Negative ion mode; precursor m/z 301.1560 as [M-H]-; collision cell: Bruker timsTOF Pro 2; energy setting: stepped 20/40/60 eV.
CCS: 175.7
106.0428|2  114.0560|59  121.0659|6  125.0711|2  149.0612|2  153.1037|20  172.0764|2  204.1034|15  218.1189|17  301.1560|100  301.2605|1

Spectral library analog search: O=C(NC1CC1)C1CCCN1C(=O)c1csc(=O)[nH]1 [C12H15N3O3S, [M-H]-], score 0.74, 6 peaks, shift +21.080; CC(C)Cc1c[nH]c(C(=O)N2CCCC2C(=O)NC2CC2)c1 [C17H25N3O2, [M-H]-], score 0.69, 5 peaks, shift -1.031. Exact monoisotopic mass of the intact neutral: 302.1630. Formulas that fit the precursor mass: C17H22N2O3 (+0.8 ppm), C14H23FN2O4 (-3.0 ppm), C10H19FN8O2 (+5.9 ppm), C11H24F2N2O5 (-6.8 ppm), C15H21F3N2O (+8.9 ppm); 21 CHNOPSFCl formulas within 10 ppm. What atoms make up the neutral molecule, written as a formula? C17H22N2O3. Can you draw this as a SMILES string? CCc1ccc(O)c(C(=O)N2CCCC2C(=O)NC2CC2)c1.
